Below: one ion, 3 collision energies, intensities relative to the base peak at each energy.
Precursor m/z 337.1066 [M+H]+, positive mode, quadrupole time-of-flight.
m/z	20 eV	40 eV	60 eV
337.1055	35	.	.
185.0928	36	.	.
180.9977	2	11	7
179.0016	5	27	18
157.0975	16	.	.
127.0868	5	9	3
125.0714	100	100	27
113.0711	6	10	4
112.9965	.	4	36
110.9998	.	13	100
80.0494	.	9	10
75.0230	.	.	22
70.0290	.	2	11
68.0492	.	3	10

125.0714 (C6H9N2O+) dominates at low energy and 110.9998 (C6H4Cl+) at high energy.
- Interpreted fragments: 179.0016 C8H4ClN2O+; 157.0975 C7H13N2O2+; 125.0714 C6H9N2O+; 113.0711 C5H9N2O+; 110.9998 C6H4Cl+; 75.0230 C6H3+; 70.0290 C3H4NO+; 68.0492 C4H6N+
- Based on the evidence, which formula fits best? C15H17ClN4O3
- Canonical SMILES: COCC(=O)N1CCN(c2nc(-c3cccc(Cl)c3)no2)CC1
